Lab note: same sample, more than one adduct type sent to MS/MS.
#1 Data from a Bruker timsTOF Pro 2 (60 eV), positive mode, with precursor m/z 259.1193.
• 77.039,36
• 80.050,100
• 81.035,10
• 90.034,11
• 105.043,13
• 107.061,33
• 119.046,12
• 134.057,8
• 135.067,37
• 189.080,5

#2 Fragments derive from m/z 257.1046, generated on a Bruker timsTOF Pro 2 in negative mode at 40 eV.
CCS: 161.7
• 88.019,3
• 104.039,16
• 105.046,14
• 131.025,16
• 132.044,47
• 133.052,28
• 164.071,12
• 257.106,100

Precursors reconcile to 258.1120 from 259.1193 as [M+H]+, 258.1119 from 257.1046 as [M-H]-.
1. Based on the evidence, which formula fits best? C13H14N4O2
2. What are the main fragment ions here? from the [M-H]- precursor, 133.052 C6H5N4-
3. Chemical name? N-(1H-1,2,3-benzotriazol-5-yl)-7-oxabicyclo[2.2.1]heptane-2-carboxamide
4. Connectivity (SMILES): O=C(Nc1ccc2[nH]nnc2c1)C1CC2CCC1O2
